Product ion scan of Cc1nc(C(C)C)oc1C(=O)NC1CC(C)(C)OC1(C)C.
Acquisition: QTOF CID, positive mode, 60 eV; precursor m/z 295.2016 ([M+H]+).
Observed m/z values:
major (> 30 %)	110.060, 111.068
moderate (5–30 %)	84.045, 125.084, 126.092, 153.066, 154.074, 169.098
Collision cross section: 180.8
